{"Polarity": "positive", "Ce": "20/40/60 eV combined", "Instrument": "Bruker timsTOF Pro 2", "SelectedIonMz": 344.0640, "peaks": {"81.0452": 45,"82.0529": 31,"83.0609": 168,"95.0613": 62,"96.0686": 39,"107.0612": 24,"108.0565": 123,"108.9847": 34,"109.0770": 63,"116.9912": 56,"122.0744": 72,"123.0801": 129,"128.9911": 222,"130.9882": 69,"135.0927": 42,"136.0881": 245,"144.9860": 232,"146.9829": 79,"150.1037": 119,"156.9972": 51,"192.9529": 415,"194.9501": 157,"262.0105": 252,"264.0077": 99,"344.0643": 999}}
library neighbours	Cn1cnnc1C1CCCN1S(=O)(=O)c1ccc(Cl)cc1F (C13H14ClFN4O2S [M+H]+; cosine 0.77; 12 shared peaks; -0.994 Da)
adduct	[M+H]+
candidate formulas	C15H5N9O2 (+0.3 ppm), C14H15ClFN3O2S (+2.8 ppm), C11H14Cl2F3N5 (-3.2 ppm), C14H18ClN3OS2 (-3.7 ppm); 103 CHNOPSFCl formulas within 10 ppm
formula	C14H15ClFN3O2S
fragments	262.0105 C10H10ClFNO2S+; 192.9529 C6H3ClFO2S+; 83.0609 C4H7N2+
smiles	Cn1nccc1C1CCCN1S(=O)(=O)c1ccc(Cl)cc1F
